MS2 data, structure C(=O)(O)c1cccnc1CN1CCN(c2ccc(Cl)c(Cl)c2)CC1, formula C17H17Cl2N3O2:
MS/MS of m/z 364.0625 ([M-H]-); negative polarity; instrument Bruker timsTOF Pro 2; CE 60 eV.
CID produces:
- s, above 30% of base peak: 159.9724
- m, 5-30%: 92.0498, 117.0463, 118.0659, 131.0623, 133.0753, 185.9876
- w, below 5%: 116.0490, 133.0798
